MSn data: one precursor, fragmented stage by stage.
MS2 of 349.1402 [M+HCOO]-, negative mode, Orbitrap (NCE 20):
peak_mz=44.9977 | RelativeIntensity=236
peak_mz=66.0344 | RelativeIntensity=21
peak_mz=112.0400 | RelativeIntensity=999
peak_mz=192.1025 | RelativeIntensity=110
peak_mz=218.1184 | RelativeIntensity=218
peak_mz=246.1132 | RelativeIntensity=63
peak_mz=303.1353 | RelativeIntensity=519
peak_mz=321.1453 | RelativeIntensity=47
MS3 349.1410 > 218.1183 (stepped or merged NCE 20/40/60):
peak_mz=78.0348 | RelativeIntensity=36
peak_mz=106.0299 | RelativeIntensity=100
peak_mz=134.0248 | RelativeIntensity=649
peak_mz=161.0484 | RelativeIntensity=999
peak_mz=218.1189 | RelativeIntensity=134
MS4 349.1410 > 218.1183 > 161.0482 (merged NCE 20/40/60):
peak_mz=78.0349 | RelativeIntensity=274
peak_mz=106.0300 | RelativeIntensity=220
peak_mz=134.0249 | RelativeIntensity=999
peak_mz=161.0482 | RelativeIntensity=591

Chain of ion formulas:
C17H21N2O6- -(C4H5NO4)-> C13H16NO2- -(C4H9)-> C9H7NO2-
Q: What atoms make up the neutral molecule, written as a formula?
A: C16H20N2O4
Q: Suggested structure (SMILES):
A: CCCCOc1ccc(NC(=O)N2CC3CC2C(=O)O3)cc1
